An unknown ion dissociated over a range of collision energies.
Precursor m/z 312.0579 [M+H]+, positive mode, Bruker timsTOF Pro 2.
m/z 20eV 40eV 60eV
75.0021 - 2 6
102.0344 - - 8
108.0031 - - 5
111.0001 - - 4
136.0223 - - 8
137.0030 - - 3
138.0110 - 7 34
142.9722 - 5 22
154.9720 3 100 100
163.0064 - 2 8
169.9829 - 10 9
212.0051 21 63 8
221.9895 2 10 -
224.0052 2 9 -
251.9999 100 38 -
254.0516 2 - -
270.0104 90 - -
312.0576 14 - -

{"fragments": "270.0104 C10H9ClN3O2S+; 251.9999 C10H7ClN3OS+; 212.0051 C8H7ClN3S+", "formula": "C13H14ClN3O2S", "smiles": "CC(C)OCC(=O)Nc1nsc(-c2ccccc2Cl)n1"}
